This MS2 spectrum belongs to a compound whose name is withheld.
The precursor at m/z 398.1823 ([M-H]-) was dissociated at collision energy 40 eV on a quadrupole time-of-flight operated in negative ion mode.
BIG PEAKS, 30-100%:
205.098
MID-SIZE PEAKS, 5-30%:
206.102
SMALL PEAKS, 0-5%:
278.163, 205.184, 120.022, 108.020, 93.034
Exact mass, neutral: 399.1907. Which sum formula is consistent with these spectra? C20H25N5O4. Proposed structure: O=C(Nc1cnn(CC2CCCO2)c1)N1CCN(C(=O)c2ccc(O)cc2)CC1.
